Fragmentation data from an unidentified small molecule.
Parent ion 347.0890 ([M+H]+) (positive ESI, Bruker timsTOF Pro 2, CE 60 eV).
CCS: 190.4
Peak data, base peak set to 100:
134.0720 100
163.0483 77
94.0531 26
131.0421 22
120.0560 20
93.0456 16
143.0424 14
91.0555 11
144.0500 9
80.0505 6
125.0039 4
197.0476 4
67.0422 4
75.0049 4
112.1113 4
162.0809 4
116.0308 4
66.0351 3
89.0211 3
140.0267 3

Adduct [M+H]+ -> M = 347.0890 - 1.0073 = 346.0817 Da
Of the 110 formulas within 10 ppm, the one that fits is C14H14ClF3N4O (+2.6 ppm, RDBE 8).
Here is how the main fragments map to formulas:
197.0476 C9H10ClN2O+, loss of C5H5F3N2
163.0483 C6H6F3N2+, loss of C8H9ClN2O
116.0308 C5H4F2N+, loss of C9H11ClFN3O
94.0531 C5H6N2+, loss of C9H9ClF3N2O
Compound: CNC(=O)c1ccc(Cl)c(NCc2cc(C(F)(F)F)nn2C)c1; Formula: C14H14ClF3N4O
